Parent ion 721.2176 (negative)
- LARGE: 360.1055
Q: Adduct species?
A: [2M-H]-
Q: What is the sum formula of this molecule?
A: C19H17F2NO4
Q: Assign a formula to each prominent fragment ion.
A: 360.1055 C19H16F2NO4-
Q: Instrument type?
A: Bruker timsTOF Pro 2
Q: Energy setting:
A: 20 eV
Q: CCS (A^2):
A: 263.0
